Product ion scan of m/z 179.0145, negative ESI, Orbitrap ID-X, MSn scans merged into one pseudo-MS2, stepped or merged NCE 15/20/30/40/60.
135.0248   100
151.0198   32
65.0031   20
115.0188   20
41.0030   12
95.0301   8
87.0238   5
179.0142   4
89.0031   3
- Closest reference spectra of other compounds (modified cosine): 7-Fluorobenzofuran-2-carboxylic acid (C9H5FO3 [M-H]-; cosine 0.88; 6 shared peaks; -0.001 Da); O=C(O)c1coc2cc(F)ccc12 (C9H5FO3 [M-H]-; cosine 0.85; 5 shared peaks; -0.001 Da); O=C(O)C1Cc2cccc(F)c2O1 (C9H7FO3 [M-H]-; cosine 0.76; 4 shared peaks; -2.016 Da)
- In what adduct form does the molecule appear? [M-H]-
- Formula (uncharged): C9H5FO3
- Annotate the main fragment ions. 151.0198 C8H4FO2-, 135.0248 C8H4FO-, 115.0188 C8H3O-
- Inferred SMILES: O=C(O)c1coc2ccc(F)cc12
